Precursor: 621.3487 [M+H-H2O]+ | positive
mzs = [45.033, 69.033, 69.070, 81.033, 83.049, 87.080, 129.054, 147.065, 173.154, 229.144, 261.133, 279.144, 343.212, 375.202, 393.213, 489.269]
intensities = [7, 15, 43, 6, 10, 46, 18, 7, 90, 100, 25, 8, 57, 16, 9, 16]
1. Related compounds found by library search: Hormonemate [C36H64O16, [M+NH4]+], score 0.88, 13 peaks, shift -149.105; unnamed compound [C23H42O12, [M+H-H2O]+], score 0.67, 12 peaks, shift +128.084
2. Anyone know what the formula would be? C30H54O14
3. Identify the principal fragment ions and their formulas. 343.212 C18H31O6+; 229.144 C12H21O4+; 173.154 C10H21O2+; 87.080 C5H11O+; 69.070 C5H9+
4. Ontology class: Organic acids and derivatives > Peptidomimetics > Depsipeptides
5. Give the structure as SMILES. CCC(C)C(O)C(=O)OC(C(=O)OC(C(=O)OC(C(=O)OCC(O)C(O)C(O)C(O)CO)C(C)CC)C(C)CC)C(C)CC
6. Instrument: Orbitrap ID-X
7. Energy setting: NCE 15/20/60 merged
